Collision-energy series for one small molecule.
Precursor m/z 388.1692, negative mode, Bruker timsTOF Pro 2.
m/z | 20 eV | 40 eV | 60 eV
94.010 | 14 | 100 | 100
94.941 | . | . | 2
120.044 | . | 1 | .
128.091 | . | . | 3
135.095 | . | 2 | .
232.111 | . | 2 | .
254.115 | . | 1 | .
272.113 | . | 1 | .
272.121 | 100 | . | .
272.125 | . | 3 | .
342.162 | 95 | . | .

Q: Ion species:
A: [M+HCOO]-
Q: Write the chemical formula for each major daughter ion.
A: 342.162 C16H22F2N3O3-; 272.121 C12H16F2N3O2-
Q: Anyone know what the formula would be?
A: C16H23F2N3O3
Q: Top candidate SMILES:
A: O=C(N1CCC(c2ccnn2CCO)CC1)C(F)(F)C1(O)CCC1
